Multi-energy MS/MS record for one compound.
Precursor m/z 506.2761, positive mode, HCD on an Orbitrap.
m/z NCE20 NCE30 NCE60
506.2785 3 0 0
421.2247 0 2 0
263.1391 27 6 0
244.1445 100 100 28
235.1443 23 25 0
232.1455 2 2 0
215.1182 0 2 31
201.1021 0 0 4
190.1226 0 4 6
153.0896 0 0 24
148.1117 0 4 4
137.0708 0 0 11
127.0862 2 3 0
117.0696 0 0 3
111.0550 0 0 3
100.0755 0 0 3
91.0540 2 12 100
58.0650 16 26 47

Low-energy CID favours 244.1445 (C14H18N3O+), whereas high-energy CID favours 91.0540 (C7H7+).
adduct	[M+H]+
fragments	263.1391 C14H19N2O3+; 244.1445 C14H18N3O+; 235.1443 C13H19N2O2+; 215.1182 C13H15N2O+; 153.0896 C7H11N3O+; 137.0708 C7H9N2O+; 91.0540 C7H7+; 58.0650 C3H8N+
formula	C28H35N5O4
smiles	CN1N=C2CCN(C(=O)C(COCc3ccccc3)NC(=O)C(C)(C)N)CC2(Cc2ccccc2)C1=O
name	Capromorelin
